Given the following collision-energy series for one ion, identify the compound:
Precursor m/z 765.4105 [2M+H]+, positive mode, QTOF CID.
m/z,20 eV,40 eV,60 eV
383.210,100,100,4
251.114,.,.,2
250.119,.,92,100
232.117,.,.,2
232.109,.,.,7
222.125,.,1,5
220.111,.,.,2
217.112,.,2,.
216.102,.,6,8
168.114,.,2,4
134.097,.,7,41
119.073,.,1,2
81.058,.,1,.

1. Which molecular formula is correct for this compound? C21H26N4O3
2. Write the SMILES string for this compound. CCc1ccccc1N1CC(C(=O)Nc2cc(C3CCOCC3)[nH]n2)CC1=O
